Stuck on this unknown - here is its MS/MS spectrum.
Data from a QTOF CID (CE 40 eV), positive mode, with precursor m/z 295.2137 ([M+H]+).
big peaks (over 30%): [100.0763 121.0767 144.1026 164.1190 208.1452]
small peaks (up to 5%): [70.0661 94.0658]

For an [M+H]+ ion, the uncharged species has mass 295.2137 - 1.0073 = 294.2064 Da.
Formula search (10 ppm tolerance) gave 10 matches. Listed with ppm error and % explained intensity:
C12H27FN4O3 -1.0 ppm, 100%
C13H31N2O3P -2.7 ppm, 80%
C15H26N4O2 +2.9 ppm, 100%
C8H23FN10O +8.1 ppm, 100%
Rather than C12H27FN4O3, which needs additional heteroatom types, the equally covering C15H26N4O2 is selected (+2.9 ppm, RDBE 5).
Reading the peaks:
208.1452 C11H18N3O+, loss of morpholine (C4H9NO)
164.1190 C9H14N3+, loss of C6H13NO2
144.1026 C7H14NO2+, loss of C8H13N3
121.0767 C7H9N2+, loss of C8H18N2O2
100.0763 C5H10NO+, loss of C10H17N3O; methylene-morpholinium
94.0658 C6H8N+, loss of C9H19N3O2
70.0661 C4H8N+, loss of C11H19N3O2
Portions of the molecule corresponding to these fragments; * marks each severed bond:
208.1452 *CC(O)CN1CCC(c2ccn[nH]2)CC1
164.1190 *CN1CCC(c2ccn[nH]2)CC1
144.1026 *CC(O)CN1CCOCC1
100.0763 *CN1CCOCC1
Correct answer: OC(CN1CCOCC1)CN1CCC(c2ccn[nH]2)CC1 with formula C15H26N4O2
